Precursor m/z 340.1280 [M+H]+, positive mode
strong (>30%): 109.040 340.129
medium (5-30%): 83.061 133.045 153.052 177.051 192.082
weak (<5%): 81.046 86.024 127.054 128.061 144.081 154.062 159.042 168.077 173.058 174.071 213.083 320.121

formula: C16H16F3N3O2
precursor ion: C16H17F3N3O2+
smiles: Cn1nccc1C(=O)N1CC(O)CC1c1ccccc1C(F)(F)F
instrument: Bruker timsTOF Pro 2
collision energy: stepped 20/40/60 eV
ccs: 169.0
